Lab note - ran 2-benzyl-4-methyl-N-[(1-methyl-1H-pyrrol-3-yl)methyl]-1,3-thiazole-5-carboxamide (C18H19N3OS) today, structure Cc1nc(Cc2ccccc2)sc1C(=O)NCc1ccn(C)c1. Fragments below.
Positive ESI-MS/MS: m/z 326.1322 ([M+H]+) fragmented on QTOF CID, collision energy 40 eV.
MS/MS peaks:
78.0338	3% <C5H4N+>
91.0545	3% <C7H7+>
93.0578	3% <C6H7N+>
94.0655	100% <C6H8N+>
112.0220	20% <C5H6NS+>
131.0732	5%
135.0268	2%
155.0282	13% <C6H7N2OS+>
188.0532	3% <C11H10NS+>
190.0690	18% <C11H12NS+>
216.0483	14% <C12H10NOS+>
233.0750	28% <C12H13N2OS+>
245.0751	5% <C13H13N2OS+>
Ion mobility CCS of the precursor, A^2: 186.1
